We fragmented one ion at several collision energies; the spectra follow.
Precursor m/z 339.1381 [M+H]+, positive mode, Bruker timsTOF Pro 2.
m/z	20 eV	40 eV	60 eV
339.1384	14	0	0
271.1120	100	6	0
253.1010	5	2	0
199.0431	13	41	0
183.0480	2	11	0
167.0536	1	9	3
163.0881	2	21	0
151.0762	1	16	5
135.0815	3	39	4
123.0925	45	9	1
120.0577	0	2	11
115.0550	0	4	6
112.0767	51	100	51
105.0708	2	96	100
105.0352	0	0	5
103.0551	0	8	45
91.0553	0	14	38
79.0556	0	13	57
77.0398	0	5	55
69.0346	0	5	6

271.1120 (C12H19N2O3S+) is most intense at low collision energy but is overtaken by 105.0708 (C8H9+) at high collision energy.
Can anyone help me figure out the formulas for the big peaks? 271.1120 C12H19N2O3S+; 199.0431 C9H11O3S+; 183.0480 C9H11O2S+; 135.0815 C9H11O+; 123.0925 C7H11N2+; 120.0577 C8H8O+; 112.0767 C6H10NO+; 105.0708 C8H9+
Which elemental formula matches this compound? C16H22N2O4S
Resolved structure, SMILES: COc1c(C)cc(S(=O)(=O)N2CCN(C(=O)C3CC3)C2)cc1C
